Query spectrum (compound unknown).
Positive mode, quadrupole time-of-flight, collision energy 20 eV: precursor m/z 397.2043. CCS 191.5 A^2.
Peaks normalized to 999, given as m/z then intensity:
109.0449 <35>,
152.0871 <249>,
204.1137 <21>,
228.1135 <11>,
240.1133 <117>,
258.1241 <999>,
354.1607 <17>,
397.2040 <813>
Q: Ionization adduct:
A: [M+H]+
Q: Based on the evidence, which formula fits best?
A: C22H25FN4O2
Q: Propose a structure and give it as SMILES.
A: C(=O)(CCN(C)Cc1ccc(F)cc1)Nc1c(C)n(C)n(-c2ccccc2)c1=O
